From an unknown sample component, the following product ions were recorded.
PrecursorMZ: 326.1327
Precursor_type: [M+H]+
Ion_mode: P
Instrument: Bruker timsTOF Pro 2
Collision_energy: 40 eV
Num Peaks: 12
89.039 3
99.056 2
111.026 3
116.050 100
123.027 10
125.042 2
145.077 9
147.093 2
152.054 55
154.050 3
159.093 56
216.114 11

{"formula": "C18H19N3OS", "name": "N-[(3-cyanophenyl)methyl]-N-methyl-2-{4H,5H,6H,7H-thieno[3,2-c]pyridin-5-yl}acetamide", "smiles": "CN(Cc1cccc(C#N)c1)C(=O)CN1CCc2sccc2C1"}
